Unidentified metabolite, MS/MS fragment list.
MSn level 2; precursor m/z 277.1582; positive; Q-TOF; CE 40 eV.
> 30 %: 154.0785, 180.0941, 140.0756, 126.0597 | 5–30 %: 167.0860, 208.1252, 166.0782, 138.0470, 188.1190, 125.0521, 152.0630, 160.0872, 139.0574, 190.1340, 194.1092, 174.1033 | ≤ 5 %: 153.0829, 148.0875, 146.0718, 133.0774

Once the [M+H]+ adduct is accounted for, M = 277.1582 - 1.0073 = 276.1509 Da.
Searched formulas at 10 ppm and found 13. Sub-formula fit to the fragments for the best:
C10H18F2N6O -0.3 ppm, 64%
C20H20O -1.8 ppm, 69%
C13H17FN6 +3.8 ppm, 98%
With C13H17FN6, the peak at m/z 126.0597 becomes C6H7FN2+; with C20H20O it stays unassigned.
Note: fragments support C13H17FN6 best. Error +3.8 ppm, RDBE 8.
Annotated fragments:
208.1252 C11H15FN3+, loss of C2H3N3
180.0941 C9H11FN3+, loss of C4H7N3
166.0782 C8H9FN3+, loss of C5H9N3
154.0785 C7H9FN3+, loss of C6H9N3
126.0597 C6H7FN2+, loss of C7H11N4
Spectrum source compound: CCc1ncnc(N2CCC(n3ccnn3)CC2)c1F, C13H17FN6.
